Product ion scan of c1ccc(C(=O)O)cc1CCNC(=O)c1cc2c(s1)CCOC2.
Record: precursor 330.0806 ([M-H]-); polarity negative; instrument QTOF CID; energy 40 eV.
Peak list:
109.011 [1000]; 126.003 [37]; 139.023 [780]; 146.061 [27]; 152.015 [49]; 190.045 [35]; 190.050 [65]; 230.065 [33]
CCS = 186.7
